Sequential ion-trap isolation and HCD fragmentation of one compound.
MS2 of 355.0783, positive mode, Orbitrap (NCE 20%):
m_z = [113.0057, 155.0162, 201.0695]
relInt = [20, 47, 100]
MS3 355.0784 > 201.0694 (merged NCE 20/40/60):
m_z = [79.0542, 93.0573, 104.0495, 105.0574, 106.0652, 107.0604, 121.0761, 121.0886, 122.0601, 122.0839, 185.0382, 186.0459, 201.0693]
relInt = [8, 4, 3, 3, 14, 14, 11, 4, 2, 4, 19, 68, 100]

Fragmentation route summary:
C15H19N2O4S2+ -(C7H6O2S)-> C8H13N2O2S+
Ion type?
[M+H]+
Which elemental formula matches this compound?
C15H18N2O4S2
Any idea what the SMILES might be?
CN(C)c1cccc(S(=O)(=O)NC(CC(=O)O)c2cccs2)c1
Name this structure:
3-[3-(dimethylamino)benzenesulfonamido]-3-(thiophen-2-yl)propanoic acid
